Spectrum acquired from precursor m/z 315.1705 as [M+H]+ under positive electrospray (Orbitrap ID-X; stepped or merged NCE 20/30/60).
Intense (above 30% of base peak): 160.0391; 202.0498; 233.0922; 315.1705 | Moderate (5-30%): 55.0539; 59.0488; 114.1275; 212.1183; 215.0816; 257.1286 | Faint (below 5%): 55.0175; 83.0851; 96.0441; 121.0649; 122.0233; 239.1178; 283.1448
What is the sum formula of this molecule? C18H22N2O3
Exercise: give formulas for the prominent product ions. 257.1286 C15H17N2O2+; 233.0922 C12H13N2O3+; 202.0498 C11H8NO3+; 160.0391 C9H6NO2+; 114.1275 C7H16N+
Which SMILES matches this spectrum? CN(C(=O)CCN1C(=O)c2ccccc2C1=O)C1CCCCC1
Identify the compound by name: N-cyclohexyl-3-(1,3-dioxo-1,3-dihydro-2H-isoindol-2-yl)-N-methylpropanamide
